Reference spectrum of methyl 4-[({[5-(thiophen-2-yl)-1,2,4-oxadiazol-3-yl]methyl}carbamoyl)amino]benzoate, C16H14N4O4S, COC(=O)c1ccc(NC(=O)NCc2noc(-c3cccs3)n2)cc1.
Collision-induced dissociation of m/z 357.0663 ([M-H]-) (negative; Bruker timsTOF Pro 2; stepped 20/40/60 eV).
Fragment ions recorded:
strong (>30%): 82.9967 [C4H3S-] 91.0434 [C6H5N-] 135.0330 150.0564 [C8H8NO2-] 150.9977 [C6H3N2OS-] 314.0618 357.0674 [C16H13N4O4S-]
medium (5-30%): 149.0622 180.0232 [C7H6N3OS-] 206.0033 [C8H4N3O2S-]
weak (<5%): 107.9921 134.0380
